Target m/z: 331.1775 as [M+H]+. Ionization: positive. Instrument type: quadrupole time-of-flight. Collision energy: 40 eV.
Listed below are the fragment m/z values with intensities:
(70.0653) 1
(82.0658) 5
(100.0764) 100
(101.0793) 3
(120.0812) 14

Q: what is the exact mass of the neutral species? 330.1692
Elemental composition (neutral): C17H22N4O3
Moieties: amide; alcohol; tertiary amine; pyridine; pyrrolidine
Annotation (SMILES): O=C(NCCCc1ccccn1)c1coc(CN2CCC(O)C2)n1
So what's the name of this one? 2-{[(3S)-3-hydroxypyrrolidin-1-yl]methyl}-N-[3-(pyridin-2-yl)propyl]-1,3-oxazole-4-carboxamide
